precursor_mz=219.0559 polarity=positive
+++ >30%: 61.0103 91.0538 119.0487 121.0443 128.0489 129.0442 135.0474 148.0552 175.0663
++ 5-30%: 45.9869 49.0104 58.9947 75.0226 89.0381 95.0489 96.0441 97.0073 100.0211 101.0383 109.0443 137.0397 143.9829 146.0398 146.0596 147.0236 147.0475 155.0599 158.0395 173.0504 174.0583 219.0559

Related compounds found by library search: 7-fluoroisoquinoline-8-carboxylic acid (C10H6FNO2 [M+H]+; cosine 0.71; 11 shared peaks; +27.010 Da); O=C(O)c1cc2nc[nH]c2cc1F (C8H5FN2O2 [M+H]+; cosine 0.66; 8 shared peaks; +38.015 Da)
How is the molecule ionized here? [M+H]+
Formulas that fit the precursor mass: C8H11ClF4 (+0.4 ppm), C6H8ClFN6 (+1.5 ppm), C11H7FN2O2 (-2.4 ppm), C14H6N2O (+2.8 ppm); 5 CHNOPSFCl formulas within 5 ppm
Neutral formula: C11H7FN2O2
Fragment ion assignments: 175.0663 C10H8FN2+; 173.0504 C10H6FN2+; 155.0599 C10H7N2+
Which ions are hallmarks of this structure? 109.0443 = fluorobenzyl
Which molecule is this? 2-fluoro-4-(pyrimidin-5-yl)benzoic acid
Connectivity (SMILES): O=C(O)c1ccc(-c2cncnc2)cc1F
Instrument: Orbitrap ID-X
Collision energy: NCE 60%
